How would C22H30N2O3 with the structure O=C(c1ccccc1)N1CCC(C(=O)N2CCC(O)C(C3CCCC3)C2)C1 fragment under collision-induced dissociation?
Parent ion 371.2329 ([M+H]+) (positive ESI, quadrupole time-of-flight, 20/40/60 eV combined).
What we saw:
77.039;0.37 105.034;1.00 152.144;0.14 170.154;0.04 202.086;0.04 268.190;0.04 353.222;0.16 371.234;0.91
Collision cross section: 193.8
